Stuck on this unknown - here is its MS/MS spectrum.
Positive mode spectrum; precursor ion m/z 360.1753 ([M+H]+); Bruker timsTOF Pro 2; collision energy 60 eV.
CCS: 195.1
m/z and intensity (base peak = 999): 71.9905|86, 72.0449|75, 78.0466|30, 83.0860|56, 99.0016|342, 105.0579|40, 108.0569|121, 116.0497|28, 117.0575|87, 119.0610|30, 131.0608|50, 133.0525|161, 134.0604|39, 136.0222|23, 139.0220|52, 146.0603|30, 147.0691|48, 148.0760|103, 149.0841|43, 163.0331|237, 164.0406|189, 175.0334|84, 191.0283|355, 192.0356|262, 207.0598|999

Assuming [M+H]+, what neutral mass results? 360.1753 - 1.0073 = 359.1680 Da.
Searched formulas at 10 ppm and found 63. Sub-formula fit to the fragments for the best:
C16H26FN3O3S +0.4 ppm, 88%
C10H27FN7O2PS +3.2 ppm, 86%
C19H25N3O2S +3.6 ppm, 99%
C14H26ClN7S +5.9 ppm, 84%
Highest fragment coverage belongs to C19H25N3O2S, which deviates by +3.6 ppm and has RDBE 9.
Top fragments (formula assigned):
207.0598 C10H11N2OS+, loss of C9H15NO
192.0356 C9H8N2OS+, loss of C10H18NO
191.0283 C9H7N2OS+, loss of C10H19NO
175.0334 C9H7N2S+, loss of C10H19NO2
164.0406 C8H8N2S+, loss of C11H18NO2
163.0331 C8H7N2S+, loss of C11H19NO2
99.0016 C3H3N2S+, loss of C16H23NO2
72.0449 C3H6NO+, loss of C16H20N2OS
71.9905 C2H2NS+, loss of C17H24N2O2
These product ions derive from COc1cccc(-n2ccnc2SCCC(=O)NC2CCCCC2)c1, molecular formula C19H25N3O2S.
